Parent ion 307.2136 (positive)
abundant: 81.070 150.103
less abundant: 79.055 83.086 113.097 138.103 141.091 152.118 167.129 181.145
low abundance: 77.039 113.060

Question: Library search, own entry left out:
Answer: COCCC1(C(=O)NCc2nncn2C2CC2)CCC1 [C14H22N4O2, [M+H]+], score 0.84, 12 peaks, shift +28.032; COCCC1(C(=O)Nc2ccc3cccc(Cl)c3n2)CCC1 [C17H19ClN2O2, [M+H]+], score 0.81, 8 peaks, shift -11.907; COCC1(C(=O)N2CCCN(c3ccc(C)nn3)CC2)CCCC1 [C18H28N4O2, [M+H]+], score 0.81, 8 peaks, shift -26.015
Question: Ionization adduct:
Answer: [M+H]+
Question: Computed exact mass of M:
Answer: 306.2056
Question: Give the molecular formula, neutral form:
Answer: C16H26N4O2
Question: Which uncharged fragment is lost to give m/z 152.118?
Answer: C8H13NO2
Question: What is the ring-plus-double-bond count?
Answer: 6
Question: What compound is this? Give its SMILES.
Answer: COCCC1(C(=O)NCc2nnc3n2CCCCC3)CCC1
Question: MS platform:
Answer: Bruker timsTOF Pro 2
Question: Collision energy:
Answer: 40 eV
Question: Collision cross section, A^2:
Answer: 173.7
